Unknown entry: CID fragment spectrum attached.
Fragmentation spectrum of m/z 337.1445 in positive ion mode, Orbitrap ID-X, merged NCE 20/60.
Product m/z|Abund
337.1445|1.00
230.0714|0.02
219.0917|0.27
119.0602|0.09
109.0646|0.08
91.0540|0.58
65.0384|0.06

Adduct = [M+H]+
Formula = C22H16N4
Smiles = c1cc(C)ccc1-c1nnc(-n2cnc3ccccc32)c2ccccc12
